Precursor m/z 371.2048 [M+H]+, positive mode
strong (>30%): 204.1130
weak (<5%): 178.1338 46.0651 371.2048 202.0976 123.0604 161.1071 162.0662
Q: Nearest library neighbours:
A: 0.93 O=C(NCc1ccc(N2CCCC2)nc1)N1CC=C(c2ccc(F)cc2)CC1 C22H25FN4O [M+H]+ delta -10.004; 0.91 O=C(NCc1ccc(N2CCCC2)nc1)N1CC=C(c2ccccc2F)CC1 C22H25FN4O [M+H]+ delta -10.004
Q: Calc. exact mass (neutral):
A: 370.1980
Q: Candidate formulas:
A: C8H23F5N10O (-0.3 ppm), C18H25F3N4O (-1.4 ppm), C11H22F4N10 (+2.8 ppm), C15H26N6O5 (+2.9 ppm), C15H34N2O4S2 (+4.1 ppm); 27 CHNOPSFCl formulas within 5 ppm
Q: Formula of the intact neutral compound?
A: C18H25F3N4O
Q: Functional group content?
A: urea; pyridine; pyrrolidine; trifluoromethyl
Q: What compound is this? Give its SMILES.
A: O=C(NCc1ccnc(N2CCCC2)c1)NC1CCC(C(F)(F)F)CC1
Q: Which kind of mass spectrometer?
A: Orbitrap ID-X
Q: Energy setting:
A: 45% (normalized)
